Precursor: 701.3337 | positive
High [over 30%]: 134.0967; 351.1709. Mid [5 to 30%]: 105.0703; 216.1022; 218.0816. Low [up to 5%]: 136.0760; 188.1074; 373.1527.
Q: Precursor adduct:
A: [2M+H]+
Q: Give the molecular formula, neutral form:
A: C21H22N2O3
Q: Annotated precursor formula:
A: C42H45N4O6+
Q: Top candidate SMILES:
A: O=C1CC(C(=O)N2CCOc3ccccc32)CN1CCc1ccccc1
Q: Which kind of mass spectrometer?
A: Bruker timsTOF Pro 2
Q: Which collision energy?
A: 40 eV
Q: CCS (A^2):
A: 258.9
